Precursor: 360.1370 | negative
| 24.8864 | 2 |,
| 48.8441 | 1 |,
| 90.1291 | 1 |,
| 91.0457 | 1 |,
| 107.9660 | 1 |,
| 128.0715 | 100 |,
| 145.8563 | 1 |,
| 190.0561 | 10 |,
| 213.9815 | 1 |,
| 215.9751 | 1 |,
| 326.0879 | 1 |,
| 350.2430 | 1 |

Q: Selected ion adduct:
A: [M-H]-
Q: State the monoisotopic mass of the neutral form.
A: 361.1438
Q: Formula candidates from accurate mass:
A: C18H20FN3O4 (+1.4 ppm), C18H23N3O3S (-4.8 ppm), C16H17F2N7O (-5.5 ppm), C16H28NO4PS (-9.4 ppm); 79 CHNOPSFCl formulas within 10 ppm
Q: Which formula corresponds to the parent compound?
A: C18H20FN3O4
Q: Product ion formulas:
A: 190.0561 C10H7FN2O-; 128.0715 C6H10NO2-
Q: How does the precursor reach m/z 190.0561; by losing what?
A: C8H12NO3
Q: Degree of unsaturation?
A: 10
Q: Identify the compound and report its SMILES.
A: Cc1ccc(-c2noc(CCC(=O)N3CCCC(C(=O)O)C3)n2)cc1F
Q: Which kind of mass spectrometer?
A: Bruker timsTOF Pro 2
Q: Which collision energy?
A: 40 eV
Q: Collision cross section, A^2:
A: 201.7
